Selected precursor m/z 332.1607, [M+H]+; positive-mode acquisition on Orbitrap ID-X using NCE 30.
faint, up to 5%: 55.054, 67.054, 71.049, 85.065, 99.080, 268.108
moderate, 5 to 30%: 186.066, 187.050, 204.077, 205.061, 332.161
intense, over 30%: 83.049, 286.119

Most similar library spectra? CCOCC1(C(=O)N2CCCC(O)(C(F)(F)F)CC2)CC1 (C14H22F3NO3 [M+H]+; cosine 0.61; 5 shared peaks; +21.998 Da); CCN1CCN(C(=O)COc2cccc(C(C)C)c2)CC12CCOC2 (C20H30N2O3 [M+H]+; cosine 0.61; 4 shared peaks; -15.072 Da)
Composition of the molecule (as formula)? C17H21N3O4
Characteristic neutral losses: C2H6O (ethanol) to 286.119
Q: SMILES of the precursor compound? c1c(C)nc2c(C(=O)NC3CCOCC3OCC)cccn2c1=O
